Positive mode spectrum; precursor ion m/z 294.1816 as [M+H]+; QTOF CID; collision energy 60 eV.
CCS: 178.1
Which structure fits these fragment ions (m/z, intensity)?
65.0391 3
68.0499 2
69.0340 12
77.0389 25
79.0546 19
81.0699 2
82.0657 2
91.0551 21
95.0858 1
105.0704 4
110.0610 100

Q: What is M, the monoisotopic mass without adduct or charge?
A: 293.1739
Q: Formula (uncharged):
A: C15H23N3O3
Q: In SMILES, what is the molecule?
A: Cc1nc(CNC(=O)NC2CCOC(C3CC3)C2)oc1C
Q: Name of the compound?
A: 1-(2-cyclopropyloxan-4-yl)-3-[(4,5-dimethyl-1,3-oxazol-2-yl)methyl]urea
